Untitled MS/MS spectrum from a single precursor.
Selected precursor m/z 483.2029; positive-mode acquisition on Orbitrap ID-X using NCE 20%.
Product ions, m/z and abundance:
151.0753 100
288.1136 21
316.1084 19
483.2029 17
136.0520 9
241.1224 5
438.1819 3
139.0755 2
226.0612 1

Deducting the [M+H]+ adduct from the precursor gives 483.2029 - 1.0073 = 482.1956 Da.
Formula: C28H26N4O4, +0.5 ppm, RDBE 18 (one of 145 candidates at 5 ppm).
Consistent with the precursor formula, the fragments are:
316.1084 C19H14N3O2+, loss of C9H13NO2
288.1136 C18H14N3O+, loss of C10H13NO3
151.0753 C9H11O2+, loss of C19H16N4O2
136.0520 C8H8O2+, loss of C20H19N4O2
Putative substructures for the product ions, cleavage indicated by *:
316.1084 *C(=O)Cn1c2ccccc2c2ncn(Cc3ccccc3)c(=O)c21
288.1136 *Cn1c2ccccc2c2ncn(Cc3ccccc3)c(=O)c21
151.0753 *Cc1cccc(OC)c1OC
136.0520 *c1cccc(OC)c1OC
Final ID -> c12ccccc1n(CC(=O)NCc1cccc(OC)c1OC)c1c(=O)n(Cc3ccccc3)cnc21 | C28H26N4O4
